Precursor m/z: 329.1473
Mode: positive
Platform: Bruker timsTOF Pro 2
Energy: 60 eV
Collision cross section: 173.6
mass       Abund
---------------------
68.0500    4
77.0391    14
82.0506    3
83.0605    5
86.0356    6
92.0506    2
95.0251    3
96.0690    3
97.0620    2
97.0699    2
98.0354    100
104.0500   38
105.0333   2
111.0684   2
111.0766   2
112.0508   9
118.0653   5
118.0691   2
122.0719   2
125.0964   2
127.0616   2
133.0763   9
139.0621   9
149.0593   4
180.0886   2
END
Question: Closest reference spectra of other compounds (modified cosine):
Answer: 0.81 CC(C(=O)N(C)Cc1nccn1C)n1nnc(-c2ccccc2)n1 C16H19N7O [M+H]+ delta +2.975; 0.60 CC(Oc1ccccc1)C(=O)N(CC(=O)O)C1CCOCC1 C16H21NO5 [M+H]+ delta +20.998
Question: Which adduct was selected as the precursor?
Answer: [M+H]+
Question: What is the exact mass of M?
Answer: 328.1396
Question: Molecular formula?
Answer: C14H16N8O2
Question: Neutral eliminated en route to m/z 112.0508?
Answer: C10H11N5O
Question: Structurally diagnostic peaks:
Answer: 77.0391 = phenyl
Question: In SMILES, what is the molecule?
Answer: O=c1[nH]nc(CN(C)C(=O)C(C)n2nnc(-c3ccccc3)n2)[nH]1
